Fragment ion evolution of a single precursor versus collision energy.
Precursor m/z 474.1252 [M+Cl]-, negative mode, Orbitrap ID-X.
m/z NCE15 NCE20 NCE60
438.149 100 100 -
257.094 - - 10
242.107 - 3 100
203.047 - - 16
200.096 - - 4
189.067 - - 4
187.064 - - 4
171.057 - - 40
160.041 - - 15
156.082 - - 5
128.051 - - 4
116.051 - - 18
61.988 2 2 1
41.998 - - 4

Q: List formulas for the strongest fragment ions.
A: 438.149 C23H24N3O4S-, 116.051 C8H6N-
Q: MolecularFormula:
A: C23H25N3O4S
Q: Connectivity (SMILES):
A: CCc1noc(NC(C)=O)c1-c1ccc(C)c(S(=O)(=O)N2CCCc3ccccc32)c1
Q: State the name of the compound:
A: N-{3-ETHYL-4-[4-METHYL-3-(1,2,3,4-TETRAHYDROQUINOLINE-1-SULFONYL)PHENYL]-1,2-OXAZOL-5-YL}ACETAMIDE
